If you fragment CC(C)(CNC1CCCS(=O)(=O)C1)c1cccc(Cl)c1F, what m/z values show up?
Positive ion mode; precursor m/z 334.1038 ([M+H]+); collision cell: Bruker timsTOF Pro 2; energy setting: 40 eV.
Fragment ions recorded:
133.032 -> I=9 | 143.007 -> I=100
150.059 -> I=8 | 157.022 -> I=6
